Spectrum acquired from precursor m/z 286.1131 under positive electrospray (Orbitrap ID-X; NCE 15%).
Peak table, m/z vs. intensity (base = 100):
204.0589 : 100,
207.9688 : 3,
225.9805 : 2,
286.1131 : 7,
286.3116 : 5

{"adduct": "[M+H-H2O]+", "candidate_formulas": "C12H24Cl2FNO2 (-1.4 ppm), C12H22N3O2PS (-2.1 ppm), C14H17N5OS (+3.3 ppm); 19 CHNOPSFCl formulas within 5 ppm", "formula": "C14H17N5OS", "precursor_ion": "C14H16N5S+", "fragments": "204.0589 C10H10N3S+", "groups": "amide; aniline nitrogen; benzene ring; pyrazole", "smiles": "Cc1cnn(CCC(=O)NNC(=S)Nc2ccccc2)c1"}
